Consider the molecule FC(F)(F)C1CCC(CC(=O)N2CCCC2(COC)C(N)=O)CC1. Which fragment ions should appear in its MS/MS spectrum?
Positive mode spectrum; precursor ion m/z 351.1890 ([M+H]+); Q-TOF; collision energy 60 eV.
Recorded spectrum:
DOMINANT, over 30%: 82.066, 114.092
INTERMEDIATE, 5 to 30%: 85.065, 125.077, 145.083
MINOR, up to 5%: 80.050, 86.061, 97.045, 103.035, 105.070, 109.046, 110.060, 123.042, 123.061
CCS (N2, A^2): 180.0
